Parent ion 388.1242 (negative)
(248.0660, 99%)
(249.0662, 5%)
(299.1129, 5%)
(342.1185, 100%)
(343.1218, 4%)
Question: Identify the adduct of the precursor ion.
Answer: [M+HCOO]-
Question: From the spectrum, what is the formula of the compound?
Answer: C14H16F3N5O2
Question: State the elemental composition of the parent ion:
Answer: C15H17F3N5O4-
Question: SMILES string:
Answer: Cc1n[nH]cc1CNC(=O)NCc1ccnc(OCC(F)(F)F)c1
Question: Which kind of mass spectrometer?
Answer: Bruker timsTOF Pro 2
Question: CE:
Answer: 20 eV
Question: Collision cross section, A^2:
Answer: 191.4
